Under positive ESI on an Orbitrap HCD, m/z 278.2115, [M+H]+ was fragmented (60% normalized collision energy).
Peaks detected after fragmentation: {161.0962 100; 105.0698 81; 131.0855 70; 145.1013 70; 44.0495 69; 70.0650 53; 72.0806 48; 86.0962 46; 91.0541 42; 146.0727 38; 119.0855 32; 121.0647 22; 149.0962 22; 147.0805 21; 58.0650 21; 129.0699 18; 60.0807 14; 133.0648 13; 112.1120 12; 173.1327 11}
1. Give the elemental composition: C17H27NO2
2. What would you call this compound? Zenidolol
3. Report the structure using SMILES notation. C1CCc2c(OCC(O)C(C)NC(C)C)ccc(C)c21
